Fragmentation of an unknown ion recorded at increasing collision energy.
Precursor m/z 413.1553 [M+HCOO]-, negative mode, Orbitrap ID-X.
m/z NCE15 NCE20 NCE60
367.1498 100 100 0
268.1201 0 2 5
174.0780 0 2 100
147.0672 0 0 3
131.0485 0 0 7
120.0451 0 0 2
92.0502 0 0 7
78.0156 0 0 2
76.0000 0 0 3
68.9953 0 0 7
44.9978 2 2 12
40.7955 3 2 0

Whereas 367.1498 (C16H18F3N6O-) is the most intense fragment under gentle conditions, 174.0780 (C8H8N5-) prevails under harsh ones.
{"formula": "C16H19F3N6O", "smiles": "n1(C)nccc1-c1ccc(N2CCC(C(=O)NCC(F)(F)F)CC2)nn1"}
